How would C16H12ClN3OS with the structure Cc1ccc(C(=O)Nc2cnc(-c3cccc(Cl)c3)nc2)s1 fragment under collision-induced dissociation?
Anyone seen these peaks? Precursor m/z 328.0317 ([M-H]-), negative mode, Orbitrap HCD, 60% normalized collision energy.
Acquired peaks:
230.013 15% [C11H5ClN3O-]
175.007 2%
115.030 9%
97.011 100% [C5H5S-]
56.980 6%
41.998 5% [CNO-]
